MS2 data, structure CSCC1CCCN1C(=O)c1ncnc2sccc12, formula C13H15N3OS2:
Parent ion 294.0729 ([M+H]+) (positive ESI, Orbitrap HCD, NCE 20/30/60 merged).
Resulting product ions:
SMALL PEAKS:
61.010 [C2H5S+], 65.038 [C5H5+], 180.023 [C7H6N3OS+]
MID-SIZE PEAKS:
153.011, 294.073 [C13H16N3OS2+]
BIG PEAKS:
135.001 [C6H3N2S+], 192.023 [C8H6N3OS+], 67.054 [C5H7+], 246.070 [C12H12N3OS+]
